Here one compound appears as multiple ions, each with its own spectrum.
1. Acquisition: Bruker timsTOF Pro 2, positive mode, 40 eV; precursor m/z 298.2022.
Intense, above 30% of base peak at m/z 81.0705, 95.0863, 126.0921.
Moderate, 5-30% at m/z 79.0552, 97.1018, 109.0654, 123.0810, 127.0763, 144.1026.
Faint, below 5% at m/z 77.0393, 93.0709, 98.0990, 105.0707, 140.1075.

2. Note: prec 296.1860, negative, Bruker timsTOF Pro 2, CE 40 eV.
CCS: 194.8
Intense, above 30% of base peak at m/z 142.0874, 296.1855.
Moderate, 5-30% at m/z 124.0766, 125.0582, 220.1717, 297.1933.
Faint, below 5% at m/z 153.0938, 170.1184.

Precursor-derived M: 297.1949 from 298.2022 as [M+H]+, 297.1933 from 296.1860 as [M-H]-.
formula: C16H27NO4
fragments: from the [M-H]- precursor, 220.1717 C14H22NO-, 170.1184 C9H16NO2-, 153.0938 C9H13O2-, 142.0874 C7H12NO2-, 124.0766 C7H10NO-
smiles: C(=O)(CC1CCCC(OC)C1)NC1CCC(C(=O)O)CC1
